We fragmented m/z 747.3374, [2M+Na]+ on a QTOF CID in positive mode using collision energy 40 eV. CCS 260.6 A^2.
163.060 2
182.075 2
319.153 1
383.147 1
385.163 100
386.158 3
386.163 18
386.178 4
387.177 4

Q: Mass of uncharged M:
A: 362.1743
Q: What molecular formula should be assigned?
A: C21H22N4O2
Q: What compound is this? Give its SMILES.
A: c1(CN(C)C(=O)c2ccc(Cn3cccn3)cc2)ccc(C(=O)NC)cc1
